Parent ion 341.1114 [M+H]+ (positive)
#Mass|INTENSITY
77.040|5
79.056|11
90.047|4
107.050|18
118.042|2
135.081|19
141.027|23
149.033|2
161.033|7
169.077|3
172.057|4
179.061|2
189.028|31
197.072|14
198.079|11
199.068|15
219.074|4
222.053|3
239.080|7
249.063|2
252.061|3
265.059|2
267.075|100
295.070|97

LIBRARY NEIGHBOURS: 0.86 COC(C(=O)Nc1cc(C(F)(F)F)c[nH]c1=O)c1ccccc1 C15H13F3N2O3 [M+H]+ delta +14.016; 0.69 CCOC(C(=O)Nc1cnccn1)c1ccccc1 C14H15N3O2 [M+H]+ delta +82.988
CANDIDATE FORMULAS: C16H15F3N2O3 (+1.9 ppm), C14H20F3O4P (-3.0 ppm), C18H22ClFOS (-6.7 ppm), C11H18F2N4O4S (+7.2 ppm), C15H21N2O3PS (+9.0 ppm); 87 CHNOPSFCl formulas within 10 ppm
FORMULA: C16H15F3N2O3
FRAGMENTS: 295.070 C14H10F3N2O2+, 267.075 C13H10F3N2O+, 189.028 C7H4F3N2O+
GROUPS: amide, benzene ring, pyridine, trifluoromethyl
SMILES: CCOC(C(=O)Nc1cc(C(F)(F)F)c[nH]c1=O)c1ccccc1
INSTRUMENT: Bruker timsTOF Pro 2
COLLISION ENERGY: 20/40/60 eV combined
CCS: 177.4
